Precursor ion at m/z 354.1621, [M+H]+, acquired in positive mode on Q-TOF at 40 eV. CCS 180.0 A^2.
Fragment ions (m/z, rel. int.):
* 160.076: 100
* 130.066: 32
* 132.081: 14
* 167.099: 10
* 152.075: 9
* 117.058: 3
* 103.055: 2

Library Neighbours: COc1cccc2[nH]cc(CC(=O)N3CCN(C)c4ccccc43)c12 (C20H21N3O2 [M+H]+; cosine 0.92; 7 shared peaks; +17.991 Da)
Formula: C20H20FN3O2
Precursor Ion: C20H21FN3O2+
Name: 1-(7-fluoro-4-methyl-1,2,3,4-tetrahydroquinoxalin-1-yl)-2-(4-methoxy-1H-indol-3-yl)ethan-1-one
Smiles: C(C(=O)N1CCN(C)c2ccc(F)cc21)c1c[nH]c2cccc(OC)c12
